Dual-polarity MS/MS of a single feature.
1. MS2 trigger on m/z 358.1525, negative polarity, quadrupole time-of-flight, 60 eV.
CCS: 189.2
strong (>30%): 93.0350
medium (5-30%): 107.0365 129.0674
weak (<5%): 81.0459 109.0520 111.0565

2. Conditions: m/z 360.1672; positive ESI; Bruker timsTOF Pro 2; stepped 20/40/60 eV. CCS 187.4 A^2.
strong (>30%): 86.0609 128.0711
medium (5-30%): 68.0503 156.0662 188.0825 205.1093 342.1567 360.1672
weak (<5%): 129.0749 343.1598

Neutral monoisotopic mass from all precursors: 359.1598 from 358.1525 as [M-H]-; 359.1599 from 360.1672 as [M+H]+.
{"formula": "C17H21N5O4", "fragments": "from the [M-H]- precursor, 129.0674 C5H9N2O2-, 111.0565 C5H7N2O-, 107.0365 C4H3N4-, 93.0350 C6H5O-, 81.0459 C4H5N2-", "smiles": "CC(=O)N1CC(O)CC1C(=O)NCc1nc(COc2ccccc2)n[nH]1"}
